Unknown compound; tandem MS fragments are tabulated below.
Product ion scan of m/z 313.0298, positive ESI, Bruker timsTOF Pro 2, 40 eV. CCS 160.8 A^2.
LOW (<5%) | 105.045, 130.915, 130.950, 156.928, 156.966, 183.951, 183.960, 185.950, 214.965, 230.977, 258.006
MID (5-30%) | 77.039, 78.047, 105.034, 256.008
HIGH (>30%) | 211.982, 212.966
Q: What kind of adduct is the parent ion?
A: [M+H]+
Q: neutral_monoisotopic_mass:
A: 312.0222
Q: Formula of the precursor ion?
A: C11H14BrN4O2+
Q: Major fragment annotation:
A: 256.008 C9H11BrN3O+, 212.966 C7H6BrN2O+, 211.982 C7H7BrN3+
Q: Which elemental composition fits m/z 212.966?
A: C7H6BrN2O+
Q: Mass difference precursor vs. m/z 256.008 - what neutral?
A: C2H3NO
Q: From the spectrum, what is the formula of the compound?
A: C11H13BrN4O2
Q: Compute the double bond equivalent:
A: 7
Q: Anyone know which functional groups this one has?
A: amide; lactam; piperazine; pyrazole; aryl bromide
Q: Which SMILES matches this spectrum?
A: O=C1CN(C(=O)c2[nH]nc(C3CC3)c2Br)CCN1
